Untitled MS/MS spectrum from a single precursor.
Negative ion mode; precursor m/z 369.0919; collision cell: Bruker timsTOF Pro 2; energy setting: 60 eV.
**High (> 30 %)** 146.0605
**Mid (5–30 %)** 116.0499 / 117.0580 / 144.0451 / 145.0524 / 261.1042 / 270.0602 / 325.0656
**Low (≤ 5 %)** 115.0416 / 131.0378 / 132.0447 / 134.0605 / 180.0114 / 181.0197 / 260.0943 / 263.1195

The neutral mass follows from [M-H]- as 369.0919 + 1.0073 = 370.0992 Da.
Elemental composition C19H18N2O4S (+1.2 ppm, RDBE 12), picked from 137 formulas within 10 ppm.
Main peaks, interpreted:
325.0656 C17H13N2O3S-, loss of C2H4O
270.0602 C15H12NO2S-, loss of C4H5NO2
146.0605 C9H8NO-, loss of C10H9NO3S
144.0451 C9H6NO-, loss of C10H11NO3S
116.0499 C8H6N-, loss of C11H11NO4S
Fragmentation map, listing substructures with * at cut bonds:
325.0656 *N1CCc2ccc(S(=O)(=O)Nc3ccc4occ(C)c4c3)cc21
146.0605 *Nc1ccc2occ(C)c2c1
144.0451 *Nc1ccc2occ(C)c2c1
116.0499 *c1ccc2c(c1)N(*)CC2
The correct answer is 1-acetyl-N-(3-methyl-1-benzofuran-5-yl)-2,3-dihydro-1H-indole-6-sulfonamide, C19H18N2O4S, SMILES O=S(=O)(Nc1ccc2occ(C)c2c1)c1ccc2c(c1)N(C(C)=O)CC2.
